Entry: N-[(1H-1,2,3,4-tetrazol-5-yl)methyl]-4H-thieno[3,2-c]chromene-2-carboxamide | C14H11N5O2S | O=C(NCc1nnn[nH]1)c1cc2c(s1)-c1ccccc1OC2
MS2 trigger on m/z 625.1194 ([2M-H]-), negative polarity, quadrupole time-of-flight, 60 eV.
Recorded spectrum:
# mz	INTENSITY %	Ion
124.026	100	C3H2N5O-
269.039	87
230.028	9	C12H8NO2S-
